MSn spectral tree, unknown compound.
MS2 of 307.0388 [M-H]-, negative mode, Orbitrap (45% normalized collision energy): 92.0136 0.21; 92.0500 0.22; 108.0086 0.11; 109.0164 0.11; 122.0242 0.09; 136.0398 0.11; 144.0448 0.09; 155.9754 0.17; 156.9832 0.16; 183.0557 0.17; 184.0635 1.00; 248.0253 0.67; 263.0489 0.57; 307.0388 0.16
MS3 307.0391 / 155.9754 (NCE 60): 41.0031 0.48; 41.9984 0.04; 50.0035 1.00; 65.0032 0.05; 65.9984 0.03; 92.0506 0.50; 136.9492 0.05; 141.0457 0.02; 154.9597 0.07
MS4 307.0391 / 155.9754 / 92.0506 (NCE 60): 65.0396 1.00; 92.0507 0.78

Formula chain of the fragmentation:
C13H11N2O5S-, minus C8H9NO2 gives C5H2NO3S-
What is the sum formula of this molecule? C13H12N2O5S
What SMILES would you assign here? COc1ccc(S(=O)(=O)Nc2ccc(C(=O)O)cc2)cn1
